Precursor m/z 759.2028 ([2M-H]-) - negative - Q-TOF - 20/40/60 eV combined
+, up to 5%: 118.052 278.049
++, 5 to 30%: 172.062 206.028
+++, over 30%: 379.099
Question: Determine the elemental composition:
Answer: C17H20N2O6S
Question: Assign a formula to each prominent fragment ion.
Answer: 206.028 C10H8NO2S-, 172.062 C7H10NO4-
Question: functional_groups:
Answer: carboxylic acid, amide, alcohol, sulfonamide, benzene ring
Question: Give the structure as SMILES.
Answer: CC(O)(CNC(=O)CCNS(=O)(=O)c1ccc2ccccc2c1)C(=O)O
